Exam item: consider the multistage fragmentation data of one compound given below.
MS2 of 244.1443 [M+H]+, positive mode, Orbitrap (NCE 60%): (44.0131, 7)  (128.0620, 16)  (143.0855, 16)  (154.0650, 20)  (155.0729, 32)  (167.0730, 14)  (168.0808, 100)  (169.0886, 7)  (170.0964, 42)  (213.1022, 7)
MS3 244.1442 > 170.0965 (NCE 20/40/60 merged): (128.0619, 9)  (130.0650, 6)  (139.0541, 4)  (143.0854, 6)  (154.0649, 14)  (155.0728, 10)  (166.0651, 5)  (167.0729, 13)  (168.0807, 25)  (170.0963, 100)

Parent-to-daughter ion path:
C14H18N3O+ -(C2H6N2O)-> C12H12N+
What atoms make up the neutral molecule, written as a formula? C14H17N3O. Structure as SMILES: c1cc2[nH]c3c(c2cc1C(N)=O)CC(NC)CC3. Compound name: Frovatriptan.
